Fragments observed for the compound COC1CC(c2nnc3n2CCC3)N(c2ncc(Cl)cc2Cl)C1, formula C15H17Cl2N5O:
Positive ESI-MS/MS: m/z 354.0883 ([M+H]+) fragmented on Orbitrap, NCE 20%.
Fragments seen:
110.0712 | 37.0% / 212.9986 | 5.1% / 245.0247 | 100.0% / 354.0886 | 20.0%
